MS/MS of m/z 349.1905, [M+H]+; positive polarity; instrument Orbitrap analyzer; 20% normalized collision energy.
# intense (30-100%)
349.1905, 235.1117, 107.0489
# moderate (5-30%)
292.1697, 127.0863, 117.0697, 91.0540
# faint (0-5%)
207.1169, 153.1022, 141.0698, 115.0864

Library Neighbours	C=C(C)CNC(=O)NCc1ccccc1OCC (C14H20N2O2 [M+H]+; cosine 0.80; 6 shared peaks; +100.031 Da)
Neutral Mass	348.1838
Formula	C22H24N2O2
Diagnostic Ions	91.0540 = benzyl/tropylium
Smiles	CN(CCC=C1c2ccccc2COc2ccccc21)C1CCNC1=O
